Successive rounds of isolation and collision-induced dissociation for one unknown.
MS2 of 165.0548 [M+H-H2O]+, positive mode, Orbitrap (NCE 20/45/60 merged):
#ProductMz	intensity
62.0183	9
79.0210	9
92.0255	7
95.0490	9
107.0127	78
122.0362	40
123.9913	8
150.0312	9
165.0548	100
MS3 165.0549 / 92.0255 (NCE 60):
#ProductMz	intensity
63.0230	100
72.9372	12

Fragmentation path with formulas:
C9H9O3+, minus C3H5O2 gives C6H4O+
formula	C9H10O4
class	Benzoic acids and derivatives
np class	Shikimates and Phenylpropanoids / Phenolic acids (C6-C1)
smiles	c1cc(OC)c(C(=O)O)c(OC)c1
name	2,6-DIMETHOXYBENZOIC ACID
